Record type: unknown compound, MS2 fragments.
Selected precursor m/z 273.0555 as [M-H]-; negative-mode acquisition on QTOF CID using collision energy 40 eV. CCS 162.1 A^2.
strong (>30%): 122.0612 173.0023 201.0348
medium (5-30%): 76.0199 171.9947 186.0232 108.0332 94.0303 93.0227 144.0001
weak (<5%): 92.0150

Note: [M-H]- assumed; M = 273.0555 + 1.0073 = 274.0628 Da.
Taking C10H14N2O5S from the 47 candidates at 10 ppm (+1.6 ppm error, RDBE 5).
Diagnostic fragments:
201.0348 C7H9N2O3S-, loss of C3H4O2
186.0232 C7H8NO3S-, loss of C3H5NO2
173.0023 C5H5N2O3S-, loss of C5H8O2
171.9947 C5H4N2O3S-, loss of C5H9O2
144.0001 C4H4N2O2S-, loss of C6H9O3
122.0612 C7H8NO-, loss of C3H5NO4S
94.0303 C5H4NO-, loss of C5H9NO4S
93.0227 C5H3NO-, loss of C5H10NO4S
76.0199 C5H2N-, loss of C5H11NO5S
Rough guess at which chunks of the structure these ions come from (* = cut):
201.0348 *NS(=O)(=O)c1ccc(OCC)nc1
186.0232 *S(=O)(=O)c1ccc(OCC)nc1
173.0023 *NS(=O)(=O)c1ccc(O*)nc1
171.9947 *NS(=O)(=O)c1ccc(O*)nc1
Confirmed: CCOc1ccc(S(=O)(=O)NC(C)C(=O)O)cn1 (C10H14N2O5S).
